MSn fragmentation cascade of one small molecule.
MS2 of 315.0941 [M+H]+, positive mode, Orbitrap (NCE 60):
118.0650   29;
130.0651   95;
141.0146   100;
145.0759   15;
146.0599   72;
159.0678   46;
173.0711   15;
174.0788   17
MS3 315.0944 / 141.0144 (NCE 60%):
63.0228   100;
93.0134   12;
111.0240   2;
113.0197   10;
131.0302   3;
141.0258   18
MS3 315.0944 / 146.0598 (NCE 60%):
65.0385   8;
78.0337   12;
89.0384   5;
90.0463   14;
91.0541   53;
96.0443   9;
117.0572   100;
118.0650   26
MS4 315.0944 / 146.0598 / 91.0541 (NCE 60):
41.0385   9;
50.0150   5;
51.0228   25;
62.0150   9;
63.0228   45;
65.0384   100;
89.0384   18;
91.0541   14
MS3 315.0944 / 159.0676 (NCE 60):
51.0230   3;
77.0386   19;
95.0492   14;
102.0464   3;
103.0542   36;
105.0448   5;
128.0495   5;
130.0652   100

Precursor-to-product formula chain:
C17H13F2N2O2+, minus C10H10N2O gives C7H3F2O+
C17H13F2N2O2+, minus C8H5F2NO gives C9H8NO+, minus C2HNO gives C7H7+
C17H13F2N2O2+, minus C7H4F2NO gives C10H9NO+
Molecular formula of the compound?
C17H12F2N2O2
Elucidated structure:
O=C(NCc1ccnc(-c2ccco2)c1)c1c(F)cccc1F
Known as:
2,6-difluoro-N-{[2-(furan-2-yl)pyridin-4-yl]methyl}benzamide
